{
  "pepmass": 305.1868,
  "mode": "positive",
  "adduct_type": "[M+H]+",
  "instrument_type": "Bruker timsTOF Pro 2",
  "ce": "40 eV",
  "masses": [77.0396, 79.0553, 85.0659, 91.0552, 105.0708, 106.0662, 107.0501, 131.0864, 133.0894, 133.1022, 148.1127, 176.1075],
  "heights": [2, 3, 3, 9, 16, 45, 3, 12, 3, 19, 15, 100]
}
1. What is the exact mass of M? 304.1787
2. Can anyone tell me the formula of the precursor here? C17H25N2O3+
3. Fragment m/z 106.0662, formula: C7H8N+
4. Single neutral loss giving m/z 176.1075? C6H11NO2
5. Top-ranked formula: C17H24N2O3
6. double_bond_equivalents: 7
7. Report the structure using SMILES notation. C1COCCC1C(=O)NCc1cccc(NC(=O)C(C)C)c1
